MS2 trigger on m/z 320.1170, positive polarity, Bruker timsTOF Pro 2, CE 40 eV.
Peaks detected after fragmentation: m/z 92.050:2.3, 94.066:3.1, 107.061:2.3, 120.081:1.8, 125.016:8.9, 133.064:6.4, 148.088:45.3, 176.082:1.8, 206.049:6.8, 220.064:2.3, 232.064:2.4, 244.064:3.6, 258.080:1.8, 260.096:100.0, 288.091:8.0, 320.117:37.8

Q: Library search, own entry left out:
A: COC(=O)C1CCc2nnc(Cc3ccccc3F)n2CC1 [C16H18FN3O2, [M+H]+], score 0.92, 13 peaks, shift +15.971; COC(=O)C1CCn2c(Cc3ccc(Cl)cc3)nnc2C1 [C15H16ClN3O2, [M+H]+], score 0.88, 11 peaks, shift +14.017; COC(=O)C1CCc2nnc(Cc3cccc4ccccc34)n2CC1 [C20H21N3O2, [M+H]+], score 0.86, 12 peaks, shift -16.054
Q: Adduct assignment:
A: [M+H]+
Q: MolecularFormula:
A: C16H18ClN3O2
Q: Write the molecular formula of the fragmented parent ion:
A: C16H19ClN3O2+
Q: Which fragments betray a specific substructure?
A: 125.016 = chlorobenzyl
Q: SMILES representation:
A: COC(=O)C1CCc2nnc(Cc3ccc(Cl)cc3)n2CC1
